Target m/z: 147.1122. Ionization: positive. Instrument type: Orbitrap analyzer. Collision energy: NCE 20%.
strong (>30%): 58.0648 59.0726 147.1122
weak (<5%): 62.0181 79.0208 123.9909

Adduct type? [M+H]+
Formula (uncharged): C6H15N2O2+
Precursor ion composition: C6H15N2O2+
Total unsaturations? 1
Substructures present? carboxylic acid
Proposed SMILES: C[N+](C)(C)NCCC(=O)O
Substance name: Mildronate
